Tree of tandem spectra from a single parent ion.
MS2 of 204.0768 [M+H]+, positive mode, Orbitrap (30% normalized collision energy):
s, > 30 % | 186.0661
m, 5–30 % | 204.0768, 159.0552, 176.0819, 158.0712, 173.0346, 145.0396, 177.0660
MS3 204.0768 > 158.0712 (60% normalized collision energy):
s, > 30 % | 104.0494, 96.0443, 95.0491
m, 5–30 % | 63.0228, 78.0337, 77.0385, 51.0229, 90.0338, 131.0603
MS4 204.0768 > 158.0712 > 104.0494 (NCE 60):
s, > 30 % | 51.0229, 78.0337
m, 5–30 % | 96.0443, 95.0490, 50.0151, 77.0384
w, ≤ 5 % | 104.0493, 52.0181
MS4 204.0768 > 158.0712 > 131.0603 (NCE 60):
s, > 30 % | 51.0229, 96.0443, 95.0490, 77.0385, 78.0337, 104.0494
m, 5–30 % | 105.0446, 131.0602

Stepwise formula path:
C10H10N3O2+ -(CH2O2)-> C9H8N3+ -(C2H2N2)-> C7H6N+
C10H10N3O2+ -(CH2O2)-> C9H8N3+ -(CHN)-> C8H7N2+
Question: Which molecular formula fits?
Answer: C10H9N3O2
Question: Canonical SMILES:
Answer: Cn1cc(-c2ncccc2C(=O)O)cn1
